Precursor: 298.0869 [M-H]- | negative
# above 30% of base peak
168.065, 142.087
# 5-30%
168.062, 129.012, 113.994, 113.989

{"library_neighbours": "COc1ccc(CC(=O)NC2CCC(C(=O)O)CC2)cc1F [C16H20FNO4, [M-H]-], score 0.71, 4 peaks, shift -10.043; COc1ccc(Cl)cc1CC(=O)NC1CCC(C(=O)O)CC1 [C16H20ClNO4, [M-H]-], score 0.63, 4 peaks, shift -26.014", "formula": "C12H17N3O4S", "fragments": "168.065 C8H10NO3-, 168.062 C7H10N3S-, 142.087 C7H12NO2-", "rdbe": "6", "smiles": "COc1cnc(NC(=O)NC2CCC(C(=O)O)CC2)s1", "instrument": "Bruker timsTOF Pro 2", "collision_energy": "20/40 eV combined", "ccs": "172.6"}
